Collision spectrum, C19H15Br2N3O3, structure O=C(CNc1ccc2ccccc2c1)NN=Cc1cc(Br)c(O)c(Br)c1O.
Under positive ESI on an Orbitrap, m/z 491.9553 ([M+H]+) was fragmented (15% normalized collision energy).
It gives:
184.0760 (100, C12H10NO+), 156.0809 (56, C11H10N+), 308.8874 (51, C7H7Br2N2O2+), 181.0764 (4, C12H9N2+), 491.9542 (4, C19H16Br2N3O3+), 293.8768 (2, C7H6Br2NO2+), 144.0810 (2, C10H10N+)
